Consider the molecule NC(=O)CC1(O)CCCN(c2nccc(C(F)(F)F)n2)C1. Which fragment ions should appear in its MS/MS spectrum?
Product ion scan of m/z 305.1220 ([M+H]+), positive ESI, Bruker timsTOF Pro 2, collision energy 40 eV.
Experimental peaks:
+++ [>30%]: 242.091 [C11H11F3N3+]. ++ [5-30%]: 176.044 [C6H5F3N3+]. + [<5%]: 270.086 [C12H11F3N3O+]; 214.059 [C9H7F3N3+]; 164.044 [C5H5F3N3+].
